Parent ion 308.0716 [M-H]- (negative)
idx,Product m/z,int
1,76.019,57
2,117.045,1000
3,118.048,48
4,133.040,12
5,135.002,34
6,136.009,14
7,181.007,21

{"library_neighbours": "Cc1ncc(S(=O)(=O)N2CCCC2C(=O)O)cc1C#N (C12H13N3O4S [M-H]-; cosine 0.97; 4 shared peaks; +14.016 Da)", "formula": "C13H15N3O4S", "fragments": "135.002 C6H3N2S-, 117.045 C7H5N2-", "smiles": "Cc1ncc(S(=O)(=O)N2CC(C)C(C(=O)O)C2)cc1C#N", "name": "rac-(3R,4R)-1-[(5-cyano-6-methylpyridin-3-yl)sulfonyl]-4-methylpyrrolidine-3-carboxylic acid", "instrument": "Bruker timsTOF Pro 2", "collision_energy": "60 eV", "ccs": "164.4"}
